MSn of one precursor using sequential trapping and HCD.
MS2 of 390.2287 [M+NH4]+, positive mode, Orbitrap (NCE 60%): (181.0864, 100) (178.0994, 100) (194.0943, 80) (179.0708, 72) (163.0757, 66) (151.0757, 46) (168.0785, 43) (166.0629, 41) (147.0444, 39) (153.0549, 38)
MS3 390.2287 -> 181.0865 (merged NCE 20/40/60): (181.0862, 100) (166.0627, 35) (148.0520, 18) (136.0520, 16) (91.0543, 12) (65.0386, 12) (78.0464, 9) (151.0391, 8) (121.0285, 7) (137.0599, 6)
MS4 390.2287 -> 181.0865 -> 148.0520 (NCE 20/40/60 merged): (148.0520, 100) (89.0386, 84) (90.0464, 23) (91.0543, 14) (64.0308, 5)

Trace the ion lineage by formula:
C22H32NO5+ -(C12H19NO2)-> C10H13O3+ -(CH5O)-> C9H8O2+
- Composition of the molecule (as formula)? C22H28O5
- Structure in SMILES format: C=CCc1ccc(OC(C)Cc2cc(OC)c(OC)c(OC)c2)c(OC)c1
